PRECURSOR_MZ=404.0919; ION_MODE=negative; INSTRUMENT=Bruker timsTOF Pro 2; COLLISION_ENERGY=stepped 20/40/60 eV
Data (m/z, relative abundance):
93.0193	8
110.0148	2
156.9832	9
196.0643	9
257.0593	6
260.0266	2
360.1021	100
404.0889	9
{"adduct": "[M+HCOO]-", "candidate_formulas": "C17H17N3O4S (-0.8 ppm), C14H21ClF3NO2S (+0.9 ppm), C11H18N7O3PS (+2.1 ppm); 105 CHNOPSFCl formulas within 10 ppm", "formula": "C17H17N3O4S", "precursor_ion": "C18H18N3O6S-", "fragments": "360.1021 C17H18N3O4S-", "smiles": "O=S(=O)(c1cnc2onc(-c3ccccc3)c2c1)N1CCC(O)CC1"}
